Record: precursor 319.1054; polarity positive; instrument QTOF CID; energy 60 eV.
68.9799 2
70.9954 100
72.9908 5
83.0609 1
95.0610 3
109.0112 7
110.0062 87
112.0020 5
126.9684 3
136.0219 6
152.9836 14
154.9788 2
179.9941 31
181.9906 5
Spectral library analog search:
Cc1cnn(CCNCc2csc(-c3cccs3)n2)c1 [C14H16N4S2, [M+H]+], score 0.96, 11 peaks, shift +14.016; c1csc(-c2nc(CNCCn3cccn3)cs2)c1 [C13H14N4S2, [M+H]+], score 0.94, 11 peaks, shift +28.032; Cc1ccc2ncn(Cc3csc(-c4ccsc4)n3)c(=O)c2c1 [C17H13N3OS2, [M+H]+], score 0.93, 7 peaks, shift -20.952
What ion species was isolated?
[M+H]+
Which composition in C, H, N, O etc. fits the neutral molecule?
C15H18N4S2
Deduce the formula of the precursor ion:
C15H19N4S2+
Can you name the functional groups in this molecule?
secondary amine, thiophene, pyrazole, thiazole
What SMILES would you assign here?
Cc1cnn(CC(C)NCc2csc(-c3cccs3)n2)c1
